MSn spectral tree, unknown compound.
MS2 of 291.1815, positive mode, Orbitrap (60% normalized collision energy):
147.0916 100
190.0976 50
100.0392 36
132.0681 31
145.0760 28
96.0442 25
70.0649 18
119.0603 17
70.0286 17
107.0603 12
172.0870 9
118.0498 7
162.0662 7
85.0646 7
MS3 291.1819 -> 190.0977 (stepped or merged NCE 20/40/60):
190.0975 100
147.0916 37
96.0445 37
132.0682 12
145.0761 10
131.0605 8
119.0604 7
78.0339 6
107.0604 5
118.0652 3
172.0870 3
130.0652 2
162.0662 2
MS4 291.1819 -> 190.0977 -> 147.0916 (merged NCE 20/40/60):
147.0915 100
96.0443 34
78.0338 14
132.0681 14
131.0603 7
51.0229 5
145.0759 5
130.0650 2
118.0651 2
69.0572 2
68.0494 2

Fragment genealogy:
C15H23N4O2+ -(C5H11NO)-> C10H12N3O+ -(CHNO)-> C9H11N2+
Which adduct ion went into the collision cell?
[M+H]+
What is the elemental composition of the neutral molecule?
C15H22N4O2
Can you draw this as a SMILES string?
COC1CCN(C(=O)NC2CCN(c3ccccn3)C2)C1
